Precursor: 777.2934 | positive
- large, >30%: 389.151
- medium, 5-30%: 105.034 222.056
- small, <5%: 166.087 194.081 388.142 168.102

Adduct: [2M+H]+
Formula: C23H20N2O4
Fragments: 389.151 C23H21N2O4+; 222.056 C14H8NO2+; 105.034 C7H5O+
Rdbe: 15
Groups: amide, methoxy, benzene ring
Smiles: COc1ccc(N(C)C(=O)c2ccc3noc(-c4ccccc4)c3c2)cc1OC
Name: N-(3,4-dimethoxyphenyl)-N-methyl-3-phenyl-2,1-benzoxazole-5-carboxamide
Instrument: Bruker timsTOF Pro 2
Collision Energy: 40 eV
Ccs: 262.4
